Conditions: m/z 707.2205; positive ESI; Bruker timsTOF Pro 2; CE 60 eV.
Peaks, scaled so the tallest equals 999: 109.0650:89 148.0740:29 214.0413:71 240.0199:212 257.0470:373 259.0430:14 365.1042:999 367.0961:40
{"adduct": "[2M+Na]+", "formula": "C17H18N4O2S", "fragments": "365.1042 C17H18N4NaO2S+, 257.0470 C10H10N4NaOS+, 109.0650 C7H9O+", "smiles": "C(C)(NC(=O)NCc1nnc(-c2ccccc2)s1)c1ccc(C)o1"}
